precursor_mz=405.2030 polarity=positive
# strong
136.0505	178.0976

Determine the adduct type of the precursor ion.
[M+H]+
So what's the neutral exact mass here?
404.1961
Possible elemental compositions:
C22H24N6O2 (-0.9 ppm), C12H33N6O5PS (-3.3 ppm), C13H33ClN6O4S (-3.8 ppm), C15H29FN8S2 (+4.1 ppm), C21H37ClOS2 (-4.2 ppm); 61 CHNOPSFCl formulas within 5 ppm
Top-ranked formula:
C22H24N6O2
Any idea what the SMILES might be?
c1cccc(-n2ncc3c2CCN(C(=O)C(=O)Nc2c4c(nn2C)CCCC4)C3)c1
Which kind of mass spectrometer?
Orbitrap ID-X
Energy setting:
NCE 60
